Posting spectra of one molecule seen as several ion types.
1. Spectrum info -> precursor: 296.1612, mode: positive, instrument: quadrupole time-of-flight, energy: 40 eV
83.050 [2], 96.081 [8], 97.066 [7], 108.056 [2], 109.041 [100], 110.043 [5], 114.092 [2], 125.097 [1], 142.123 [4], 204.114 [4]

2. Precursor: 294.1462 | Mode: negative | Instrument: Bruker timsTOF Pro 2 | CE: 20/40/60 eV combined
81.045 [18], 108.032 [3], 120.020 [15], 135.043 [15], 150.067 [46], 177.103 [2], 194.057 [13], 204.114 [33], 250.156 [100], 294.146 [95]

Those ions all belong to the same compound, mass 295.1539 from 296.1612 as [M+H]+, 295.1535 from 294.1462 as [M-H]-.
Q: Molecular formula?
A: C14H21N3O4
Q: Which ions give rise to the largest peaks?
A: from the [M-H]- precursor, 250.156 C13H20N3O2-, 204.114 C11H14N3O-, 150.067 C7H8N3O-, 120.020 C5H2N3O-, 81.045 C4H5N2-
Q: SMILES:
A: CCOC1CC(NC(=O)c2cc(C)[nH]n2)(C(=O)O)C1(C)C
